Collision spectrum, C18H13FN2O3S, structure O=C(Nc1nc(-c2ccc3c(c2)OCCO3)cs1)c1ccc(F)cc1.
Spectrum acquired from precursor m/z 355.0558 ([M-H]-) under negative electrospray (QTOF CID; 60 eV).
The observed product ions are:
- tall, over 30%: 163.031
- medium, 5 to 30%: 146.025	202.992	176.004	117.022	299.030
- short, up to 5%: 148.009	171.020	143.025	120.025	203.998	95.031
